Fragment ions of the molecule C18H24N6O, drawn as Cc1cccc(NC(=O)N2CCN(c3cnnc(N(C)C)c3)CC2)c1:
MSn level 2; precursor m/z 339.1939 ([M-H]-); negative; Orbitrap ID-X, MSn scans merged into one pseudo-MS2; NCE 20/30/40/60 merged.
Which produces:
mz,intensity
106.0660,6
122.0722,3
137.0831,44
151.0985,3
177.1143,3
206.1404,100
339.1929,6
